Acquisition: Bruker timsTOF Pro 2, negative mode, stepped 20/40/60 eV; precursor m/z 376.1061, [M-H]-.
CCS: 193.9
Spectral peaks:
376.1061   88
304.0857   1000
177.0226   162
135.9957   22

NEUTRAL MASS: 377.1142
PRECURSOR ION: C18H19ClN3O4-
FRAGMENTS: 304.0857 C15H15ClN3O2-, 177.0226 C9H6ClN2-
FORMULA: C18H20ClN3O4
RDBE: 10
GROUPS: carboxylic acid, amide, benzene ring, pyrazole, aryl chloride
SMILES: n1[nH]c(C(=O)N(CCC(=O)O)C2CCOCC2)cc1-c1ccc(Cl)cc1
